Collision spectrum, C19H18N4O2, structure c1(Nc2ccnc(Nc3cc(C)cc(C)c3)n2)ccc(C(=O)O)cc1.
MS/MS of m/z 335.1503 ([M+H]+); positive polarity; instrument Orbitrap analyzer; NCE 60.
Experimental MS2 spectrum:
MAJOR (over 30%): 189.0658
MODERATE (5 to 30%): 65.0385 105.0698 [C8H9+] 118.0650 [C8H8N+] 130.0651 145.0759 147.0916 162.0549 172.0393 182.0839 [C12H10N2+] 183.0791 [C11H9N3+] 198.1025 [C12H12N3+] 274.1336 [C18H16N3+] 318.1237 [C19H16N3O2+] 335.1501 [C19H19N4O2+]
MINOR (up to 5%): 91.0542 [C7H7+] 120.0807 [C8H10N+] 132.0681 149.0345 272.1180 [C18H14N3+]
